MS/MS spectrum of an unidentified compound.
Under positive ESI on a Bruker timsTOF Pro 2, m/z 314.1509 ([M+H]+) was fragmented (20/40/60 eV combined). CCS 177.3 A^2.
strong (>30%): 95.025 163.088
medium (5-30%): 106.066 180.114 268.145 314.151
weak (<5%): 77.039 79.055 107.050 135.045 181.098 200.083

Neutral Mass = 313.1426
Precursor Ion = C17H20N3O3+
Fragments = 268.145 C16H18N3O+, 163.088 C9H11N2O+, 95.025 C4H3N2O+
Neutral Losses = CH2O2 (formic acid (or H2O + CO)) to 268.145
Formula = C17H19N3O3
Rdbe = 10
Groups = carboxylic acid; amide; benzene ring; pyrazole
Smiles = O=C(NC(C(=O)O)c1ccccc1)c1ccn(C2CCCC2)n1
